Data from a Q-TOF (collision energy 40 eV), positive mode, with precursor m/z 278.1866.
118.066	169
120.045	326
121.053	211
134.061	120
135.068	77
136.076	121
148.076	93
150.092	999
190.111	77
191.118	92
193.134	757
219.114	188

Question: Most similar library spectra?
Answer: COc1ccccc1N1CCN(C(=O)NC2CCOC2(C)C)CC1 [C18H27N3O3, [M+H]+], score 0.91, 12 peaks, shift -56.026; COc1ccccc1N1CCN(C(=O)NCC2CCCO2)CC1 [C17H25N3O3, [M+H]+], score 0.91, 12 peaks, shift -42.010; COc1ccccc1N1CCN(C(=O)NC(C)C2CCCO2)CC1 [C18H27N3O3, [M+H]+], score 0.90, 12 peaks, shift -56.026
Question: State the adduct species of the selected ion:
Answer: [M+H]+
Question: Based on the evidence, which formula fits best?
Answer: C15H23N3O2
Question: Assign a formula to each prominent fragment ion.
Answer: 219.114 C12H15N2O2+, 193.134 C11H17N2O+, 150.092 C9H12NO+, 136.076 C8H10NO+, 134.061 C8H8NO+, 121.053 C7H7NO+, 120.045 C7H6NO+, 118.066 C8H8N+
Question: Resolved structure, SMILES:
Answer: COc1ccccc1N1CCN(C(=O)C(C)CN)CC1
